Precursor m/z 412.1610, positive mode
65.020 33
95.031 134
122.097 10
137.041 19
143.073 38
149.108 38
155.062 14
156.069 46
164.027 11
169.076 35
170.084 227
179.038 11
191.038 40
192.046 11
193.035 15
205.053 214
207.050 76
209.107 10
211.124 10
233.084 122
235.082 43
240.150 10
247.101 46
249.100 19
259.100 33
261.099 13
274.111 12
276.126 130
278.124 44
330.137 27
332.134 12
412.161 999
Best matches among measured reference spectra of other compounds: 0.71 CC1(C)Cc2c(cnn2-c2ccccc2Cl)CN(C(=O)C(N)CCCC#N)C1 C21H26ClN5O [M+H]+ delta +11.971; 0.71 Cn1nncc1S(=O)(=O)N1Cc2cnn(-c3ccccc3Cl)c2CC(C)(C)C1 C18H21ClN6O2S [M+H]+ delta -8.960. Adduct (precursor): [M+H]+. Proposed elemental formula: C20H24ClF2N3O2. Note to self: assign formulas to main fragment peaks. 276.126 C15H19ClN3+; 233.084 C13H14ClN2+; 95.031 C3H5F2O+. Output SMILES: CC1(C)Cc2c(cnn2-c2ccccc2Cl)CN(C(=O)CCOCC(F)F)C1. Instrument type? Bruker timsTOF Pro 2. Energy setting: stepped 20/40/60 eV. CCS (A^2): 185.7.
